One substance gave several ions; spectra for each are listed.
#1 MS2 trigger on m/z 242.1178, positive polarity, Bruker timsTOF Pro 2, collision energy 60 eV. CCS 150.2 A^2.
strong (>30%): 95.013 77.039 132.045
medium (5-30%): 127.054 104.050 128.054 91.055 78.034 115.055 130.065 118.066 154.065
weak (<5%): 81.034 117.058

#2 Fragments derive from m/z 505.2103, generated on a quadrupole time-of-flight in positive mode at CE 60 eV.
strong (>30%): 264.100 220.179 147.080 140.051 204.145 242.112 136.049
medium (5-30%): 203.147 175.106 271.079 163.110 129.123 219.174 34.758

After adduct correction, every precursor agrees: 241.1105 from 242.1178 as [M+H]+; 241.1105 from 505.2103 as [2M+Na]+.
{"formula": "C15H15NO2", "fragments": "from the [2M+Na]+ precursor, 264.100 C15H15NNaO2+, 140.051 C10H6N+", "smiles": "O=C(c1ccco1)N1CCCCc2ccccc21"}
